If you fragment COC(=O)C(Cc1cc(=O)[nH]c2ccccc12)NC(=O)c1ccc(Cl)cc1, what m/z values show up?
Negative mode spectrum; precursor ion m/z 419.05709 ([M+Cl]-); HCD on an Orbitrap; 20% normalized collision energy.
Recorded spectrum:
moderate (5-30%): [44.99804 [CHO2-]; 154.00633 [C7H5ClNO-]; 318.04083]
intense (30-100%): [228.06691 [C13H10NO3-]; 383.08179 [C20H16ClN2O4-]]
